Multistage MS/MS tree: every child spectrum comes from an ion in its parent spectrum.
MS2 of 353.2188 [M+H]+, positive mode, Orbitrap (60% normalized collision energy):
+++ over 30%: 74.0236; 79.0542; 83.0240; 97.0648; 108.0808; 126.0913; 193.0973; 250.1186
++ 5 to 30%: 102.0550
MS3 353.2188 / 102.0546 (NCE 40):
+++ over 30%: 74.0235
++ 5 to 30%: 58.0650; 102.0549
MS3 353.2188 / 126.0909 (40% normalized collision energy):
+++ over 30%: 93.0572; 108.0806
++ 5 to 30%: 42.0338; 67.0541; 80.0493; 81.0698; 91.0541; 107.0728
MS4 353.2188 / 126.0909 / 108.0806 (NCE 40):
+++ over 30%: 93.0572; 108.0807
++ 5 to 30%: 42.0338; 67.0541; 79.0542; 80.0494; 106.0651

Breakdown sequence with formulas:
C17H29N4O4+, minus C13H21N3O2 gives C4H8NO2+
C17H29N4O4+, minus C10H17N3O3 gives C7H12NO+, minus H2O gives C7H10N+
Formula	C17H28N4O4
Class	Organoheterocyclic compounds / Pyrrolidines
Smiles	CCOCCCNC(=O)N1CC(c2nc(C)no2)C2(CCOCC2)C1
Name	N-(3-ethoxypropyl)-4-(3-methyl-1,2,4-oxadiazol-5-yl)-8-oxa-2-azaspiro[4.5]decane-2-carboxamide
